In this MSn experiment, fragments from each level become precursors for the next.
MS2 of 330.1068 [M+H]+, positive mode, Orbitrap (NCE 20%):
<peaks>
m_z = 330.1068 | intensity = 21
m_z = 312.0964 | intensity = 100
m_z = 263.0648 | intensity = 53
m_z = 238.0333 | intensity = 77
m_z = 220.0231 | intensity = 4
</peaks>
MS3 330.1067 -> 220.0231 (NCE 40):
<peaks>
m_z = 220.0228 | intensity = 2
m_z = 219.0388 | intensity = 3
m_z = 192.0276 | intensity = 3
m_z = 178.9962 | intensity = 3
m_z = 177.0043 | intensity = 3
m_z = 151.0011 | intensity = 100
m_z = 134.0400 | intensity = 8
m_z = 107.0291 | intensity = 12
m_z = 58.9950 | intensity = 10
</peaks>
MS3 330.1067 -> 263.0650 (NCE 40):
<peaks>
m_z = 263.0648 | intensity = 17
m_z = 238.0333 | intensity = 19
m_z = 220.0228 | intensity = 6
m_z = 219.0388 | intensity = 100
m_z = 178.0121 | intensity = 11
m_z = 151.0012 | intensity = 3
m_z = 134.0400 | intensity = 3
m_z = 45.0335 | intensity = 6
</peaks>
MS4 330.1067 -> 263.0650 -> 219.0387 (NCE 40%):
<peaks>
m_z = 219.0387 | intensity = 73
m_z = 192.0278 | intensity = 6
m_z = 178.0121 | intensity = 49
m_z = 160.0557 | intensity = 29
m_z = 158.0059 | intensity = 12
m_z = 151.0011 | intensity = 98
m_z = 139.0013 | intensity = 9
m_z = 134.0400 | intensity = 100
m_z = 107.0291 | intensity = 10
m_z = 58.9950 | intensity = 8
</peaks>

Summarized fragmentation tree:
C17H17FN3OS+ -(C6H10N2)-> C11H7FNOS+
C17H17FN3OS+ -(C4H5N)-> C13H12FN2OS+ -(C2H4O)-> C11H8FN2S+
{"formula": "C17H16FN3OS", "smiles": "Cc1nc(C(=O)NCCn2cccc2)c(-c2ccc(F)cc2)s1"}
